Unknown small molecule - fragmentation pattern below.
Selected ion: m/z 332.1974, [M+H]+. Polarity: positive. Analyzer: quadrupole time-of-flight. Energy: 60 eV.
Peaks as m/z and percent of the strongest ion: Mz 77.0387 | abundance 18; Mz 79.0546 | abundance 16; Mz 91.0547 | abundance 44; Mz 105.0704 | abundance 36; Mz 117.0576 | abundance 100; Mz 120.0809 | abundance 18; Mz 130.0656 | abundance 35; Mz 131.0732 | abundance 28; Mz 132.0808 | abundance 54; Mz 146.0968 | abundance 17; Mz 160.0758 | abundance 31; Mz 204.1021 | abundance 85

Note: [M+H]+ assumed; M = 332.1974 - 1.0073 = 331.1901 Da.
23 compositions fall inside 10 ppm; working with C18H25N3O3 (+1.6 ppm; RDBE 8).
Can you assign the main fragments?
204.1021 C12H14NO2+, loss of C6H12N2O
132.0808 C9H10N+, loss of C9H16N2O3
130.0656 C9H8N+, loss of C9H18N2O3
117.0576 C8H7N+, loss of C10H19N2O3
91.0547 C7H7+, loss of C11H19N3O3
Conclusion: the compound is Cc1cc(C(=O)NC2CCC(=O)NC2C)ccc1N1CCOCC1, formula C18H25N3O3.
